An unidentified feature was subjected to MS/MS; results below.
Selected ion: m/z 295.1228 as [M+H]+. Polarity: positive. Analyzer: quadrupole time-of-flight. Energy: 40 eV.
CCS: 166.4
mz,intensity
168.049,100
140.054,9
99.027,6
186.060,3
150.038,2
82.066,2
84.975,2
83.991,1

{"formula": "C13H18N4O2S", "smiles": "Cc1nc(CN(C)C(=O)c2csc(CC(C)C)n2)no1", "name": "N-methyl-N-[(5-methyl-1,2,4-oxadiazol-3-yl)methyl]-2-(2-methylpropyl)-1,3-thiazole-4-carboxamide"}
